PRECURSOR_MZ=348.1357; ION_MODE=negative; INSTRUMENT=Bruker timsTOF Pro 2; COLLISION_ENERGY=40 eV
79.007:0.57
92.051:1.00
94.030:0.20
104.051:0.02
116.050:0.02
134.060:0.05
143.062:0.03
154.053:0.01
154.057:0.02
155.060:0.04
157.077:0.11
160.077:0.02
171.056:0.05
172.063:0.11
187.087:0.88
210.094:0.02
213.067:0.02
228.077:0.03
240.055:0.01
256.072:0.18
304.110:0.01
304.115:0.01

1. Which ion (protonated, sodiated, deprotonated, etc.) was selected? [M-H]-
2. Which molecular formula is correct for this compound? C20H19N3O3
3. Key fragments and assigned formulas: 187.087 C11H11N2O-; 94.030 C5H4NO-; 92.051 C6H6N-
4. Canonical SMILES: C(OC)c1c(C(=O)Nc2ccc3c(c2)COC3)cnn1-c1ccccc1
5. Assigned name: N-(1,3-dihydro-2-benzofuran-5-yl)-5-(methoxymethyl)-1-phenyl-1H-pyrazole-4-carboxamide
